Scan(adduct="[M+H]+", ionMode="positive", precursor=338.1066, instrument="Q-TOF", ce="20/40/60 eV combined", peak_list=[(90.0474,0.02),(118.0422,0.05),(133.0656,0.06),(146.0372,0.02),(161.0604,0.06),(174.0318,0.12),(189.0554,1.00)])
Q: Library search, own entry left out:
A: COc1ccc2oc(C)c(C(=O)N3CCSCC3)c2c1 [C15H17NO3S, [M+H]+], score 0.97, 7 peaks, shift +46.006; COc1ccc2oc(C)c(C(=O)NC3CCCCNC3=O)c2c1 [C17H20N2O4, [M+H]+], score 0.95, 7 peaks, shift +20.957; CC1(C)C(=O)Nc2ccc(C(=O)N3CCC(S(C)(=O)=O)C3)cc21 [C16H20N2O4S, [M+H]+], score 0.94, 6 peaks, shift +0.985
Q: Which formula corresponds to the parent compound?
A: C16H19NO5S
Q: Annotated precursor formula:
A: C16H20NO5S+
Q: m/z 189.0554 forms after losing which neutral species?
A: C5H11NO2S
Q: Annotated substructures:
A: amide; sulfone; methoxy; benzene ring; furan
Q: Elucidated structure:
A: COc1ccc2oc(C)c(C(=O)NC3(C)CCS(=O)(=O)C3)c2c1
